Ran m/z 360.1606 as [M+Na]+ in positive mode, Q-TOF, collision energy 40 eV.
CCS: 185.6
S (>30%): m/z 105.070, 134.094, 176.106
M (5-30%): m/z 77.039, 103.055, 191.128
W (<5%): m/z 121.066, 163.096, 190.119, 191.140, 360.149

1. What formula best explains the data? C18H27NO3S
2. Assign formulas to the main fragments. 191.128 C10H18NNaO+, 134.094 C7H13NNa+, 105.070 C8H9+
3. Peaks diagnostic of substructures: 77.039 = phenyl
4. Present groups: amide; sulfone; benzene ring; piperidine
5. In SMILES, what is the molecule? Cc1ccccc1CS(=O)(=O)C(C)C(=O)N1CC(C)CC(C)C1
